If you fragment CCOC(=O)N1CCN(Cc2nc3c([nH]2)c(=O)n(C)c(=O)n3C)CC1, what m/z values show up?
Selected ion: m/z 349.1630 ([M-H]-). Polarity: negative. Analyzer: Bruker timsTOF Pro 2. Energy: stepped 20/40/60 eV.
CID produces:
strong [30-100%] at m/z 177.042 [C7H5N4O2-]	192.066	349.164 [C15H21N6O4-].
medium [5-30%] at m/z 277.143 [C12H17N6O2-].
weak [0-5%] at m/z 120.020.
